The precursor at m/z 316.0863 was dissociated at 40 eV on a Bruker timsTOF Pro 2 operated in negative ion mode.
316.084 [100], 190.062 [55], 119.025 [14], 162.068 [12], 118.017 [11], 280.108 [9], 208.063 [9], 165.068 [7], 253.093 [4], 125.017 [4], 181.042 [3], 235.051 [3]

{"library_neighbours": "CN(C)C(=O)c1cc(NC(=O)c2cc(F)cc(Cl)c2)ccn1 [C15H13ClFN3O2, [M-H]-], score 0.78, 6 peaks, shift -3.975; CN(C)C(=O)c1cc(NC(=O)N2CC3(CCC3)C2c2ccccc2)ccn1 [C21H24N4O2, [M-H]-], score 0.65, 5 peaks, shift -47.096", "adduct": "[M-H]-", "candidate_formulas": "C16H16ClN3O2 (+1.5 ppm), C10H17F2NO8 (+4.3 ppm), C10H23NO6S2 (-9.8 ppm), C7H17F2N7OS2 (+10.0 ppm); 57 CHNOPSFCl formulas within 10 ppm", "formula": "C16H16ClN3O2", "fragments": "190.062 C9H8N3O2-, 162.068 C8H8N3O-, 119.025 C6H3N2O-", "smiles": "Cc1ccc(C(=O)Nc2ccnc(C(=O)N(C)C)c2)cc1Cl"}
